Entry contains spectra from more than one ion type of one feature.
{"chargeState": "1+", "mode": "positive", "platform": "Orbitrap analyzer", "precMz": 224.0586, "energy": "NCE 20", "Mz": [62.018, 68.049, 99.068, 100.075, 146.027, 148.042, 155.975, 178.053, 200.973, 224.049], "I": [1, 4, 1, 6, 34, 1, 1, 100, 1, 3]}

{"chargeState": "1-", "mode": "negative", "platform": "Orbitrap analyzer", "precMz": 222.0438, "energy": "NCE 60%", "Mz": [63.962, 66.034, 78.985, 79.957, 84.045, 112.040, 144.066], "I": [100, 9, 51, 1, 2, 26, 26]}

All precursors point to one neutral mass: 223.0513 from 224.0586 as [M+H]+, 223.0511 from 222.0438 as [M-H]-.
Q: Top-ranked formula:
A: C7H13NO5S
Q: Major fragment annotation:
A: from the [M-H]- precursor, 144.066 C6H10NO3-; 112.040 C5H6NO2-; 78.985 CH3O2S-; 66.034 C4H4N-; 63.962 O2S-
Q: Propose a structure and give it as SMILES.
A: COC1CC(C(=O)O)N(S(C)(=O)=O)C1
